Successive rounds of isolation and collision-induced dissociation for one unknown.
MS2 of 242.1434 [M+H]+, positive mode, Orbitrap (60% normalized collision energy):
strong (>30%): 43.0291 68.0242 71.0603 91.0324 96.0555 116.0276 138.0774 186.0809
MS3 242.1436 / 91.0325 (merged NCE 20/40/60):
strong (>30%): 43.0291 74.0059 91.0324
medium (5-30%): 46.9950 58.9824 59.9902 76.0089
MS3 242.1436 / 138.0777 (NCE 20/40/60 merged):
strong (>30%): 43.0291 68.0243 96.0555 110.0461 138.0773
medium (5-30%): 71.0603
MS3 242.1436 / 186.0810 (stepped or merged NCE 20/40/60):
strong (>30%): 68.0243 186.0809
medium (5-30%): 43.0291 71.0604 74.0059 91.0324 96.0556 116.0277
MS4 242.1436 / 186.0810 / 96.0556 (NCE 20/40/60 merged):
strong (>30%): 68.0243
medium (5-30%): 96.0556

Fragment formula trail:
C10H20N5S+, minus C5H12S gives C5H8N5+
C10H20N5S+, minus C4H8 gives C6H12N5S+
1. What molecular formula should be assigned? C10H19N5S
2. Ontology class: 1,3,5-triazines
3. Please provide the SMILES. CCNc1nc(NC(C)(C)C)nc(SC)n1
4. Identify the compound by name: Terbutryn
